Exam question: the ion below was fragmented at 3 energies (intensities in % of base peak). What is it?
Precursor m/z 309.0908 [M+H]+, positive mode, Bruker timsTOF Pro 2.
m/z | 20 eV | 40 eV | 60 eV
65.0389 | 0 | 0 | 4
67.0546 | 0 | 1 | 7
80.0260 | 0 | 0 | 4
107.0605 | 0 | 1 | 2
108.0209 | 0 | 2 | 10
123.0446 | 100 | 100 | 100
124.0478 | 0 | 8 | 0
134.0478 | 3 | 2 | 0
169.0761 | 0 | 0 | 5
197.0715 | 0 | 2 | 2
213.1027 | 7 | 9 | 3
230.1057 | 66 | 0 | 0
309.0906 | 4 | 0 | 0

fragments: 230.1057 C13H14N2O2+; 123.0446 C7H7O2+
formula: C14H16N2O4S
name: 5-ethyl-N-(2-methanesulfonamidophenyl)furan-2-carboxamide
smiles: CCc1ccc(C(=O)Nc2ccccc2NS(C)(=O)=O)o1
